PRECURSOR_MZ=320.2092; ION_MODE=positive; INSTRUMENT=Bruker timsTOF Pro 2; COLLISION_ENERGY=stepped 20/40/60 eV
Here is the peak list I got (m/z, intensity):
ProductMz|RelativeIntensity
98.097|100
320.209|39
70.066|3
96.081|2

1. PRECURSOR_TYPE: [M+H]+
2. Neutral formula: C16H25N5O2
3. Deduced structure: COc1cnc(C(=O)N2CCN(C3CCCN(C)C3)CC2)nc1
